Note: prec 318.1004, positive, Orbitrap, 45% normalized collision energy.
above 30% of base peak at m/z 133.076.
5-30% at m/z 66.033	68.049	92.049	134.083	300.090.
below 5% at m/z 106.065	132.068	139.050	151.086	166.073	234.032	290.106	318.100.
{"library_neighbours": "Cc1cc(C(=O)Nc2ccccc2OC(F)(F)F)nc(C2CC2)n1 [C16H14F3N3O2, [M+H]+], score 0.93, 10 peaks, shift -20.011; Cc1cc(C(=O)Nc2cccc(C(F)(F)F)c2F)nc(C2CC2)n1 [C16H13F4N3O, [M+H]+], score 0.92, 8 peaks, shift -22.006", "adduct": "[M+H]+", "formula": "C16H16ClN3O2", "fragments": "300.090 C16H15ClN3O+, 134.083 C8H10N2+, 133.076 C8H9N2+, 92.049 C6H6N+", "rdbe": "10", "smiles": "COc1ccc(NC(=O)c2cc(C)nc(C3CC3)n2)cc1Cl", "name": "N-(3-Chloro-4-methoxyphenyl)-2-cyclopropyl-6-methylpyrimidine-4-carboxamide"}
